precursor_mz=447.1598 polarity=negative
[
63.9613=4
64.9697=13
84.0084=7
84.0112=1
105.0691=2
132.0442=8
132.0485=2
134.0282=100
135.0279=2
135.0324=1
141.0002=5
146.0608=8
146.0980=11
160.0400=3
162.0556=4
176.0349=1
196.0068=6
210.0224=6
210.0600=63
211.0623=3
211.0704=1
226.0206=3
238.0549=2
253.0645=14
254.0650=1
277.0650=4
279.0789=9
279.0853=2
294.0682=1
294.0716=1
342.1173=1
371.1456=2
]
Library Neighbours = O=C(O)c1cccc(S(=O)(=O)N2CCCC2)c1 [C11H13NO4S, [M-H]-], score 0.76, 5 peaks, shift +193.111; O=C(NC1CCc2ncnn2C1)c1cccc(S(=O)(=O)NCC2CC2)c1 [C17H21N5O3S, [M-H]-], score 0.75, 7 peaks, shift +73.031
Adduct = [M+HCOO]-
Neutral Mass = 402.1613
Formula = C21H26N2O4S
Fragments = 253.0645 C11H13N2O3S-; 210.0600 C10H12NO2S-; 134.0282 C4H8NO2S-
Groups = amide, alcohol, sulfonamide, benzene ring
Smiles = c1cc(C(=O)NC(CO)Cc2ccccc2C)cc(S(=O)(=O)NCC2CC2)c1
Name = 3-[(cyclopropylmethyl)sulfamoyl]-N-[1-hydroxy-3-(2-methylphenyl)propan-2-yl]benzamide
Instrument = Bruker timsTOF Pro 2
Collision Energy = 60 eV
Ccs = 205.5
